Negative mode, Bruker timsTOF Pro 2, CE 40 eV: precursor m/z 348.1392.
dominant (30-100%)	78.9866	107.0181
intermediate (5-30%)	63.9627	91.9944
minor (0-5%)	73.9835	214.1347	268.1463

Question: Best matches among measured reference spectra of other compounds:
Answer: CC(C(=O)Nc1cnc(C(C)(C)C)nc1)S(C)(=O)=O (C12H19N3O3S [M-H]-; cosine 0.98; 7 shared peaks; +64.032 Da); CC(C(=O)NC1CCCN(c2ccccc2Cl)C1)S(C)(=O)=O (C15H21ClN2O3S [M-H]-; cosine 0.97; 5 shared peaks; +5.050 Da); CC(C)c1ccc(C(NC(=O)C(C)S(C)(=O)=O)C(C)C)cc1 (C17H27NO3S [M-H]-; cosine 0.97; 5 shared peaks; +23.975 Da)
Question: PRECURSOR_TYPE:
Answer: [M-H]-
Question: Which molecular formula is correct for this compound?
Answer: C17H23N3O3S
Question: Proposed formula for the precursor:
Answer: C17H22N3O3S-
Question: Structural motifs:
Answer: amide, sulfone, benzene ring, pyrazole
Question: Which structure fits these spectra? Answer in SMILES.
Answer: CC(C(=O)Nc1cc(C(C)(C)C)nn1-c1ccccc1)S(C)(=O)=O
